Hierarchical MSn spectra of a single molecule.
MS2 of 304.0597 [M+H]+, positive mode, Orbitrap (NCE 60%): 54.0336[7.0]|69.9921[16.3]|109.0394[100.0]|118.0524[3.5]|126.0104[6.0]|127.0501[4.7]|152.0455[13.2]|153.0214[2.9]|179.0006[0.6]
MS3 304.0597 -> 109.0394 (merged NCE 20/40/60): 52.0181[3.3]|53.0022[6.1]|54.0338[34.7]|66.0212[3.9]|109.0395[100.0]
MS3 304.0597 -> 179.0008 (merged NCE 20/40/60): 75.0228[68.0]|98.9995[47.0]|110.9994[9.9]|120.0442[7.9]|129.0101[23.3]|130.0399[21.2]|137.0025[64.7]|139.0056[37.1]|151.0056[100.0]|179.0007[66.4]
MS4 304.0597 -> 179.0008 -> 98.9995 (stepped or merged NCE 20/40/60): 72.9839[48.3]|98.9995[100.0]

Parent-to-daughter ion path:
C13H11ClN5O2+ -(C8H6ClN3O)-> C5H5N2O+
C13H11ClN5O2+ -(C5H7N3O)-> C8H4ClN2O+
1. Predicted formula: C13H10ClN5O2
2. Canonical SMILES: Cn1nccc1C(=O)Nc1nnc(-c2ccccc2Cl)o1
